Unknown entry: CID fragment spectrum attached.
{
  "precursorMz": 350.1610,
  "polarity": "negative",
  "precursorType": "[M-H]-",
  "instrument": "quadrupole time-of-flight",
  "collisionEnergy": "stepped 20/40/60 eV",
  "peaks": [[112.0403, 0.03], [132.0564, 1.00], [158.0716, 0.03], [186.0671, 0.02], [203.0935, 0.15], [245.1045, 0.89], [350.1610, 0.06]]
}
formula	C19H21N5O2
smiles	C(=O)(Nc1nc2ccccc2n1CCc1ccccn1)C(C)NC(C)=O
